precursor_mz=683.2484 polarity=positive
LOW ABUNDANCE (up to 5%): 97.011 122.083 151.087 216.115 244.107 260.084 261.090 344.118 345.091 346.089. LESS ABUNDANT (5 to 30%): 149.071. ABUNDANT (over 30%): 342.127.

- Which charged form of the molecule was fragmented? [2M+H]+
- If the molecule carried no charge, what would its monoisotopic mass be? 341.1198
- Best-fit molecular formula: C18H19N3O2S
- Canonical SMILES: CN(C)c1ccc(C(=O)N(Cc2ccco2)Cc2cccs2)cn1
- Which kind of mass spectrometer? Bruker timsTOF Pro 2
- CE: stepped 20/40/60 eV
- Collision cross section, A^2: 257.8
